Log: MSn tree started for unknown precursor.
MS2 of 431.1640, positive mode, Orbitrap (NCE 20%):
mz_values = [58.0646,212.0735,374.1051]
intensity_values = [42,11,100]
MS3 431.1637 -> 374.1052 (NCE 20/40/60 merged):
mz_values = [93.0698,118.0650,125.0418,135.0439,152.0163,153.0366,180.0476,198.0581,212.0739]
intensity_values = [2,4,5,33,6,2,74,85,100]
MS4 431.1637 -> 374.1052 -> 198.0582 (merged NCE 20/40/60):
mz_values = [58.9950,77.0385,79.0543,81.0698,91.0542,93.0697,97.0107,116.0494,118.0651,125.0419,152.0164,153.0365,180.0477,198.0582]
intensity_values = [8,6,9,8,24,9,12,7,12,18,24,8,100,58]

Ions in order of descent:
C22H27N2O5S+ -(C3H7N)-> C19H20NO5S+ -(C10H8O3)-> C9H12NO2S+
Adduct: [M+H]+
Formula: C22H26N2O5S
Smiles: COC(=O)c1c(NC(=O)Cc2ccc3c(c2)OCO3)sc2c1CC(C)(C)NC2(C)C
